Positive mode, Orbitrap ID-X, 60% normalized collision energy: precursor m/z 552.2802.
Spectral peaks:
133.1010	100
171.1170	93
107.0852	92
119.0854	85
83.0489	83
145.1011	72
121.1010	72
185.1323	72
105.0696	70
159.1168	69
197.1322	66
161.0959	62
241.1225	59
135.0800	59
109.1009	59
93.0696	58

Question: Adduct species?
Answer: [M+NH4]+
Question: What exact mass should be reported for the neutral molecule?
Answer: 534.2465
Question: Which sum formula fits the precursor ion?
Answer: C28H42NO10+
Question: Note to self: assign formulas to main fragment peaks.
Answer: 185.1323 C14H17+, 171.1170 C13H15+, 145.1011 C11H13+, 133.1010 C10H13+, 121.1010 C9H13+, 119.0854 C9H11+, 107.0852 C8H11+, 83.0489 C5H7O+
Question: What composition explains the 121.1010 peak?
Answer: C9H13+
Question: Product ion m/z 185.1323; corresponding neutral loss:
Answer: C14H25NO10
Question: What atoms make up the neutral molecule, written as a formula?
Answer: C28H38O10
Question: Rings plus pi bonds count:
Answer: 10
Question: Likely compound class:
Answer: Lipids and lipid-like molecules > Steroids and steroid derivatives > Steroid lactones
Question: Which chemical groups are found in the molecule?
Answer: ester, lactone, ketone, alcohol, methoxy
Question: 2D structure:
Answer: C=C1CC2C3(C)C(O)CC(=O)C(C)(C)C3C(O)C(OC(C)=O)C2(C)C2C(=O)OC(C)(C(=O)OC)C(=O)C12C
